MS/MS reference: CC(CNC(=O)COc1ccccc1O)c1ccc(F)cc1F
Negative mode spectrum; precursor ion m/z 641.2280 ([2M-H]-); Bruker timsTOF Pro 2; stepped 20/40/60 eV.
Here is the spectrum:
mz,Relative
320.110,1.00
150.072,0.11
149.024,0.14
123.045,0.08
108.021,0.08
